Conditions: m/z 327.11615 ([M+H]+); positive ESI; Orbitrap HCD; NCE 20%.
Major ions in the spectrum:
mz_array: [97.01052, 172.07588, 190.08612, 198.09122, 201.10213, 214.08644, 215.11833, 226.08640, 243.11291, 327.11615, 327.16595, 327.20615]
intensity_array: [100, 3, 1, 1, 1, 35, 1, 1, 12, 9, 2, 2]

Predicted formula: C18H18N2O2S. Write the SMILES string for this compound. Cc1ccc(-c2nocc2CCC(=O)NCc2cccs2)cc1. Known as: 3-[3-(4-METHYLPHENYL)-1,2-OXAZOL-4-YL]-N-[(THIOPHEN-2-YL)METHYL]PROPANAMIDE.
